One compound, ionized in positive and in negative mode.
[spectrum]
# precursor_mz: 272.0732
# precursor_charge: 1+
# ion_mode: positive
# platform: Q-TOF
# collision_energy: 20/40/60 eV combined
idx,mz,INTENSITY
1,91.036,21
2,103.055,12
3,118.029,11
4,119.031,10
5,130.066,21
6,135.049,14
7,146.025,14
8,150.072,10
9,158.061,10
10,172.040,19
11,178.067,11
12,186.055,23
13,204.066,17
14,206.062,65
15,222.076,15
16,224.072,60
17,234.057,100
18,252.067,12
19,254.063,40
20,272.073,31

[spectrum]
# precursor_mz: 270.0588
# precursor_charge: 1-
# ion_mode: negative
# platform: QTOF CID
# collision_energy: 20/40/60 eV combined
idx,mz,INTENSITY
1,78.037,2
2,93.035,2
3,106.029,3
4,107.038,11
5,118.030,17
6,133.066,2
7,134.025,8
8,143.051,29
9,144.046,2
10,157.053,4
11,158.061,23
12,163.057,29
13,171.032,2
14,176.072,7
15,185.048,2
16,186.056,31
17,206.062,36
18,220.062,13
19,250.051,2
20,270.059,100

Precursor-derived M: 271.0659 from 272.0732 as [M+H]+; 271.0661 from 270.0588 as [M-H]-.
FORMULA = C12H11F2NO4
FRAGMENTS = from the [M+H]+ precursor, 254.063 C12H10F2NO3+; 224.072 C11H11FNO3+; 186.055 C11H8NO2+; 172.040 C10H6NO2+; 91.036 C4H5F2+
SMILES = CC1(C(=O)Nc2ccc(O)c(C(=O)O)c2)CC1(F)F
